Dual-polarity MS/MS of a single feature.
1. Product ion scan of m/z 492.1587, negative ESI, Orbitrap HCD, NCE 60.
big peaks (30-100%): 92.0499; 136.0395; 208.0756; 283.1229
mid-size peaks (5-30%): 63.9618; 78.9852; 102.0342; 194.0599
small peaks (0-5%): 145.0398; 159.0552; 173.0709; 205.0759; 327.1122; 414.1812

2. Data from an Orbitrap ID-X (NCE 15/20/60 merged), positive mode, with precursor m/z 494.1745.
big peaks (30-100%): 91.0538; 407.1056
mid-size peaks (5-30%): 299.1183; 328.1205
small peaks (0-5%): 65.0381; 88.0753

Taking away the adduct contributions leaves 493.1660 from 492.1587 as [M-H]-, 493.1672 from 494.1745 as [M+H]+.
FORMULA: C26H27N3O5S
FRAGMENTS: from the [M+H]+ precursor, 407.1056 C22H19N2O4S+, 299.1183 C20H15N2O+, 91.0538 C7H7+, 88.0753 C4H10NO+
SMILES: CS(=O)(=O)N(Cc1ccccc1)c1ccccc1C(=O)Nc1ccccc1C(=O)N1CCOCC1
